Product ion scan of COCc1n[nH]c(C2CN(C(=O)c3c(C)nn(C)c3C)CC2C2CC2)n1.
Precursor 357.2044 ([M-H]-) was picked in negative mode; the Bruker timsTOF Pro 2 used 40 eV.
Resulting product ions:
Large: 221.1393	357.2029
Medium: 219.1150	325.1789
